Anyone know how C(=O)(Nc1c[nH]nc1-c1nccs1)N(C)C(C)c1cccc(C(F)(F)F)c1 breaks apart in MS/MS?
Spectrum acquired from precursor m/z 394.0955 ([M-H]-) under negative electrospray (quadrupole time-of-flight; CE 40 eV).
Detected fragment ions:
133.0150 | 31; 145.0270 | 100 = C7H4F3-; 146.0372 | 3 = C7H4N3O-; 160.0376 | 11; 162.0712 | 5; 163.9924 | 16; 164.0170 | 5; 165.0247 | 50; 182.0765 | 8; 191.0026 | 91 = C7H3N4OS-; 191.0097 | 12
Collision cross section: 190.1
